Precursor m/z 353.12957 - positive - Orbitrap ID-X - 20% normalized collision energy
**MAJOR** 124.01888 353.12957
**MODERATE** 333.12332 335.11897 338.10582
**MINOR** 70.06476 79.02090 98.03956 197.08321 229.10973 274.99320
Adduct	[M+H]+
Formula	C20H17FN2O3
Name	Synta66
Smiles	c1cc(NC(=O)c2ccncc2F)ccc1-c1cc(OC)ccc1OC
